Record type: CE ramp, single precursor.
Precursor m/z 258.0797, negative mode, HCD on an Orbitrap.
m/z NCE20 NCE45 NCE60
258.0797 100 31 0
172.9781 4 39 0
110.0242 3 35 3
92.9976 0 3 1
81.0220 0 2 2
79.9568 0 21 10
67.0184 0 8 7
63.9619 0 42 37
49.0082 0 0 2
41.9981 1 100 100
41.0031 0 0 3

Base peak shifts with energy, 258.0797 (C11H16NO4S-) first, then 41.9981 (CNO-) at the top of the ramp.
Question: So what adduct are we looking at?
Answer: [M-H]-
Question: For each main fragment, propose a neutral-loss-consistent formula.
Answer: 172.9781 C5H3NO4S-; 110.0242 C5H4NO2-; 79.9568 O3S-; 63.9619 O2S-; 41.9981 CNO-
Question: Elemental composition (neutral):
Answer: C11H17NO4S
Question: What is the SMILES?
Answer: CCC(CC)CS(=O)(=O)NC(=O)c1ccco1
